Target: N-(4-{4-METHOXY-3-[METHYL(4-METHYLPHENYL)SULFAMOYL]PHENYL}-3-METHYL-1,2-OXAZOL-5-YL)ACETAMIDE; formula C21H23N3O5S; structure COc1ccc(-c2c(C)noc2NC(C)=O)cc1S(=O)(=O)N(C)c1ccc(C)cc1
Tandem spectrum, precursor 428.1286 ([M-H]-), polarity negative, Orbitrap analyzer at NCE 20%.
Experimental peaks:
- dominant: 428.129
- intermediate: 215.082 / 243.077
- minor: 61.988 / 224.038 / 372.078
